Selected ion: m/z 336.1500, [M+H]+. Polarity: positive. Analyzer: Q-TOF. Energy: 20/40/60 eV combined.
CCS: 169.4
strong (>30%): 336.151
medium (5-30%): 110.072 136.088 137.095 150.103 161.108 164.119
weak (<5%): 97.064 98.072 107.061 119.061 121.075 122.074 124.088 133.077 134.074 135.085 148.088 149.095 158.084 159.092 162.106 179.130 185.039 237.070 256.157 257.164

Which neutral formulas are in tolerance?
C15H21N5O2S (+3.4 ppm), C11H21N5O7 (-4.1 ppm), C17H19F2N3O2 (-5.4 ppm), C10H22ClN9S (+5.9 ppm), C17H22ClN3O2 (+8.0 ppm); 45 CHNOPSFCl formulas within 10 ppm
Identify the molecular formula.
C15H21N5O2S
Annotate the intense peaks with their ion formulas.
164.119 C9H14N3+; 161.108 C10H13N2+; 150.103 C8H12N3+; 136.088 C7H10N3+; 110.072 C5H8N3+
functional_groups:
sulfone, pyridine, piperidine
Proposed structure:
Cn1cnnc1CC1CCN(c2ccc(S(C)(=O)=O)cn2)CC1
